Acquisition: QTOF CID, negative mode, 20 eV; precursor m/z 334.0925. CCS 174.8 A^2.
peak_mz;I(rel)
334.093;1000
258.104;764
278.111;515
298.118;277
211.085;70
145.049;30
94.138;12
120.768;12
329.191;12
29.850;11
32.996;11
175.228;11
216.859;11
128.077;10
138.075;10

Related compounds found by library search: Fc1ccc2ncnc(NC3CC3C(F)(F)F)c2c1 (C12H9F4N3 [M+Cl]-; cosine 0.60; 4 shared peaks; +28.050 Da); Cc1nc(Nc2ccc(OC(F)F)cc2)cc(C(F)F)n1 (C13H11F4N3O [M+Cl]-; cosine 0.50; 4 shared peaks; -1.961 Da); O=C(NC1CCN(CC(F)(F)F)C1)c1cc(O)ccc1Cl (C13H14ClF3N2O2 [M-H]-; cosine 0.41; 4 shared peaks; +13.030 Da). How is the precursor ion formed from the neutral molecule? [M+Cl]-. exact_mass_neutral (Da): 299.1245. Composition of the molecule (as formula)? C14H16F3N3O. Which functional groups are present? amide; benzene ring; imidazole; trifluoromethyl. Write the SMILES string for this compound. O=C(CCC(F)(F)F)NCCCn1cnc2ccccc21.
